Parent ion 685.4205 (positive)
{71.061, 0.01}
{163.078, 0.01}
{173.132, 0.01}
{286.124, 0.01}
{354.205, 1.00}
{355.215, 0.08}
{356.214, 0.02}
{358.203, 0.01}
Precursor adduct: [2M+Na]+
MolecularFormula: C20H29NO3
Structural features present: amide, methoxy, benzene ring
Structural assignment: COc1ccccc1C1(CNC(=O)C2CCCCC2)CCOCC1
Best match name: N-{[4-(2-methoxyphenyl)oxan-4-yl]methyl}cyclohexanecarboxamide
Instrument: Bruker timsTOF Pro 2
Energy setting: 60 eV
CCS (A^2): 267.7
